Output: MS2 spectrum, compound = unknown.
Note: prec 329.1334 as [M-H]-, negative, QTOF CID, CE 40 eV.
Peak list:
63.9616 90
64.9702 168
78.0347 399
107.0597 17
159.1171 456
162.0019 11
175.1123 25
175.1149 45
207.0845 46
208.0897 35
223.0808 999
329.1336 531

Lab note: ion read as [M-H]-, so M = 329.1334 + 1.0073 = 330.1407 Da.
For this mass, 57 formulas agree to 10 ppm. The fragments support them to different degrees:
C9H24FN6O2PS +1.1 ppm, 100%
C18H22N2O2S +1.4 ppm, 100%
C8H20F2N8O2S +2.7 ppm, 100%
Rather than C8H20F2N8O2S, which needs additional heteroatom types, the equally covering C18H22N2O2S is selected (+1.4 ppm, RDBE 9).
Fragment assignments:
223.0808 C12H15O2S-, loss of C6H6N2
207.0845 C12H15OS-, loss of C6H6N2O
159.1171 C12H15-, loss of C6H6N2O2S
78.0347 C5H4N-, loss of C13H17NO2S
64.9702 HO2S-, loss of C18H20N2
63.9616 O2S-, loss of C18H21N2
Correct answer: O=S(=O)(NCc1ccncc1)c1ccc(C2CCCCC2)cc1 with formula C18H22N2O2S
